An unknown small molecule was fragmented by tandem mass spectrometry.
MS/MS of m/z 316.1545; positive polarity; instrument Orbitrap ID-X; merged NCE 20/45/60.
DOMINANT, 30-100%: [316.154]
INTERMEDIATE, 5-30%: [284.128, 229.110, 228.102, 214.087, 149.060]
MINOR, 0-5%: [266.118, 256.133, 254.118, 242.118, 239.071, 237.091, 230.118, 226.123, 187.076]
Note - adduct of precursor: [M+H]+. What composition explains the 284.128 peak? C17H18NO3+. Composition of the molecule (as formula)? C18H21NO4. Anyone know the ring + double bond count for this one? 9. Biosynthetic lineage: Alkaloids / Tyrosine alkaloids. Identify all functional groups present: alcohol, methoxy, tertiary amine, benzene ring, pyrrolidine. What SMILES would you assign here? COC1=CC23CCCN2CCc2cc4c(cc2C3C1O)OCO4. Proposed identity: Cephalotaxine. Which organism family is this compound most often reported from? Taxaceae.
